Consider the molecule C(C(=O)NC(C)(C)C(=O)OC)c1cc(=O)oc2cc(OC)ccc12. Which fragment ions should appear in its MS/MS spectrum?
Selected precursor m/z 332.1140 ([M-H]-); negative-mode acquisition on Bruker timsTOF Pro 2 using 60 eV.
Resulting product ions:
116.0276 100% / 132.0214 33% / 133.0306 12% / 145.0295 47% / 146.0373 66%
158.0732 23% / 172.0402 34% / 174.0322 54% / 200.0113 81% / 201.0176 48%
214.0503 8% / 227.0350 17% / 240.0661 24% / 242.0454 14% / 257.0698 11%
270.0392 14%
